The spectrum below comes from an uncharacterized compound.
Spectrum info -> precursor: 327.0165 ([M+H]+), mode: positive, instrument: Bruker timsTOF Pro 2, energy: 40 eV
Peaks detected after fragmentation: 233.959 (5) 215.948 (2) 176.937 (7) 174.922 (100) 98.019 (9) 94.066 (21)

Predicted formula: C13H15BrN2OS. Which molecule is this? 2-(4-bromothiophen-3-yl)-N-(2-cyanocyclopentyl)-N-methylacetamide. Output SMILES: CN(C(=O)Cc1cscc1Br)C1CCCC1C#N.
